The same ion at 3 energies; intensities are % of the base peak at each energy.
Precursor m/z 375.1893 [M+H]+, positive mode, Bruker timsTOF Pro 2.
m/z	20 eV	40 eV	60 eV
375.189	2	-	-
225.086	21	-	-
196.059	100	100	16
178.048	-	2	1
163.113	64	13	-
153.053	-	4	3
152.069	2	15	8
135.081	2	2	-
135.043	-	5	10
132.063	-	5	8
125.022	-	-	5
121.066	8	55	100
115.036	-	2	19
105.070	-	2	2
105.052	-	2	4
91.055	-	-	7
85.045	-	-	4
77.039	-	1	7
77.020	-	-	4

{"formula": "C18H25F3N2O3", "smiles": "C(CC)Oc1ccc(CNC(=O)N2CCC(O)(C(F)(F)F)CC2)c(C)c1"}
